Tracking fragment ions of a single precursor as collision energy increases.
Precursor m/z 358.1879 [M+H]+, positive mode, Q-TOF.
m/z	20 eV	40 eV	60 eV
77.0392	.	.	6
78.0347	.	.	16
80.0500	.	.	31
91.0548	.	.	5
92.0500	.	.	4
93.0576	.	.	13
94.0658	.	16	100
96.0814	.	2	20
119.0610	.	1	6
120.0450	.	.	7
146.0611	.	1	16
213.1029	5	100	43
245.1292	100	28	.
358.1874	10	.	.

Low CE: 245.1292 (C14H17N2O2+) most intense. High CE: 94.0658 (C6H8N+) most intense.
What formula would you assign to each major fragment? 245.1292 C14H17N2O2+, 213.1029 C13H13N2O+, 146.0611 C9H8NO+, 96.0814 C6H10N+, 94.0658 C6H8N+, 93.0576 C6H7N+, 80.0500 C5H6N+, 78.0347 C5H4N+
Anyone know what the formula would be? C18H23N5O3
Resolved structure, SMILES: CCn1c(C2CC(OC)CN2CCOc2ccccc2C#N)n[nH]c1=O
Compound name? 2-{2-[(2S,4S)-2-(4-ethyl-5-oxo-4,5-dihydro-1H-1,2,4-triazol-3-yl)-4-methoxypyrrolidin-1-yl]ethoxy}benzonitrile
